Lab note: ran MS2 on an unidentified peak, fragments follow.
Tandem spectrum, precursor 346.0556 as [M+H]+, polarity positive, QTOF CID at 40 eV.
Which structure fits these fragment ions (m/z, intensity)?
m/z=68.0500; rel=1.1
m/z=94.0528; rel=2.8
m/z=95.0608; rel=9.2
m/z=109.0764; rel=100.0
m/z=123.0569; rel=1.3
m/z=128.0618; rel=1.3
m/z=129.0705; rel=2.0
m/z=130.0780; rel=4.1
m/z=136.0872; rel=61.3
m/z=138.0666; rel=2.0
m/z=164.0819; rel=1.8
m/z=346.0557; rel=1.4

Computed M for [M+H]+: 346.0556 - 1.0073 = 345.0483
Elemental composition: C16H16BrN3O, +1.9 ppm, RDBE 10.
Working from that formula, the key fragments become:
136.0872 C7H10N3+, loss of C9H7BrO
130.0780 C10H10+, loss of C6H7BrN3O
95.0608 C5H7N2+, loss of C11H10BrNO
Answer: C16H16BrN3O, Cc1nccc(C(=O)NC2CC(c3ccc(Br)cc3)C2)n1
